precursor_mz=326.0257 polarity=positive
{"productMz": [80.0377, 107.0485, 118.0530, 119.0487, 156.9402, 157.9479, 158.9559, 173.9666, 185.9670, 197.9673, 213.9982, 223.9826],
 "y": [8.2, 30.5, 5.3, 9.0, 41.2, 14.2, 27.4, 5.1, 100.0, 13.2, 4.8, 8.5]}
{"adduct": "[M+H]+", "formula": "C11H12BrN5O2", "fragments": "223.9826 C8H7BrN3+, 197.9673 C6H5BrN3+, 185.9670 C5H5BrN3+, 158.9559 C4H4BrN2+, 157.9479 C4H3BrN2+, 156.9402 C4H2BrN2+, 118.0530 C7H6N2+, 80.0377 C4H4N2+", "smiles": "Cc1nc(C2CN(c3ncc(Br)cn3)CCO2)no1", "name": "4-(5-bromopyrimidin-2-yl)-2-(5-methyl-1,2,4-oxadiazol-3-yl)morpholine", "instrument": "Bruker timsTOF Pro 2", "collision_energy": "60 eV", "ccs": "160.1"}
